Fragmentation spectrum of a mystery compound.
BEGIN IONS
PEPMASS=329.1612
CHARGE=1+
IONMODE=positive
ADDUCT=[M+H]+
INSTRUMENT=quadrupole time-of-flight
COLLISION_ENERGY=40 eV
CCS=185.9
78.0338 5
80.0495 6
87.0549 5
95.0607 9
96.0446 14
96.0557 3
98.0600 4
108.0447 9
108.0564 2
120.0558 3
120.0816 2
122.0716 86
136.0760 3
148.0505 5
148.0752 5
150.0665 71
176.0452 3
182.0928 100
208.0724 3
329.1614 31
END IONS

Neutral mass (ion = [M+H]+): 329.1612 - 1.0073 = 328.1539 Da.
46 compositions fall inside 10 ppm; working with C17H20N4O3 (+1.2 ppm; RDBE 10).
Annotated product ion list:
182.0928 C8H12N3O2+, loss of C9H9NO
176.0452 C8H6N3O2+, loss of C9H15NO
150.0665 C7H8N3O+, loss of C10H13NO2
148.0752 C9H10NO+, loss of C8H11N3O2
148.0505 C7H6N3O+, loss of C10H15NO2
122.0716 C6H8N3+, loss of C11H13NO3
120.0558 C6H6N3+, loss of C11H15NO3
Likely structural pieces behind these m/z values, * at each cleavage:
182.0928 *c1nnc2n1CC(C(=O)OC)CC2
176.0452 *C(=O)c1nnc2n1CC(C(*)=O)CC2
148.0752 *C(=O)Nc1ccc(C)c(C)c1
122.0716 *c1nnc2n1CC(*)CC2
In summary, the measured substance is C1C(C(=O)OC)CCc2nnc(C(=O)Nc3ccc(C)c(C)c3)n21, of composition C17H20N4O3.
